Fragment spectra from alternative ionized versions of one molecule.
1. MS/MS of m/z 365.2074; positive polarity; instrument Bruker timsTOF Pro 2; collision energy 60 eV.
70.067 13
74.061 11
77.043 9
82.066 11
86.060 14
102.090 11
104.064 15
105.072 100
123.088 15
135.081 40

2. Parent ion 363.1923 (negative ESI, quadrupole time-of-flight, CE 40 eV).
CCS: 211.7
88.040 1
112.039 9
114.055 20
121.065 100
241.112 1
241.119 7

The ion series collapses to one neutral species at 364.2001 from 365.2074 as [M+H]+, 364.1996 from 363.1923 as [M-H]-.
Chemical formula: C19H28N2O5. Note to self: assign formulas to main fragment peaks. from the [M+H]+ precursor, 135.081 C9H11O+; 105.072 C8H9+; 104.064 C8H8+; 86.060 C4H8NO+; 70.067 C4H8N+. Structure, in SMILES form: Cc1ccc(OCCC(=O)N2CCOC(CN(C)CC(=O)O)C2)c(C)c1.
